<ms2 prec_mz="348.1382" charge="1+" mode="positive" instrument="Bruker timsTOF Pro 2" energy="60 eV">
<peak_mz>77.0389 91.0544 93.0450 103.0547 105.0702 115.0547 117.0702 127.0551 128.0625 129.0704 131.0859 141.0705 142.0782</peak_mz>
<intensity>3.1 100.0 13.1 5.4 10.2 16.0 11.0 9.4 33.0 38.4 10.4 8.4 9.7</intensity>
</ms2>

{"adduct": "[M+H]+", "formula": "C17H21N3O3S", "smiles": "c1ccc(C2(CNc3ncccc3S(N)(=O)=O)CCOCC2)cc1"}
